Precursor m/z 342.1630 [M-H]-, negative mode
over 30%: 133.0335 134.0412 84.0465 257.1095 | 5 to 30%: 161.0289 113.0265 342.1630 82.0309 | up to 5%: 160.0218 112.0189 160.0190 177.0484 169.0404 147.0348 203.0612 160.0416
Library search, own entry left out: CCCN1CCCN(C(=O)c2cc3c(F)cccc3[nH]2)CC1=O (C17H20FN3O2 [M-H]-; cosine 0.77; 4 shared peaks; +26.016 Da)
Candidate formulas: C11H24ClF2N7O (+1.1 ppm), C19H22FN3O2 (+2.0 ppm), C9H26FN9S2 (-9.9 ppm); 46 CHNOPSFCl formulas within 10 ppm
MolecularFormula: C19H22FN3O2
Annotate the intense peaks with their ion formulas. 134.0412 C8H5FN-, 133.0335 C8H4FN-, 84.0465 C4H6NO-
Precursor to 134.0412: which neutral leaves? C11H16N2O2
Resolved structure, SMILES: O=C(c1c[nH]c2cccc(F)c12)N1CCCC(N2CCCC2=O)CC1
Instrument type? Bruker timsTOF Pro 2
Which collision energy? 60 eV
Collision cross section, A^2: 183.1
